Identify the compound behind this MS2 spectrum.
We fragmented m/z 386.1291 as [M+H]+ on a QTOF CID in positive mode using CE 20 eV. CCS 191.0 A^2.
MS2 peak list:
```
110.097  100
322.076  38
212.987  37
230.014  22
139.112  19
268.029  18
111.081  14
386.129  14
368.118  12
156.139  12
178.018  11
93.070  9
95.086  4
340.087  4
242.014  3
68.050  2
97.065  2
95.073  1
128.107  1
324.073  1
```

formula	C19H25Cl2NO3
smiles	CCOC1CC(O)(CNC(=O)C2CC2c2cccc(Cl)c2Cl)C1(C)C
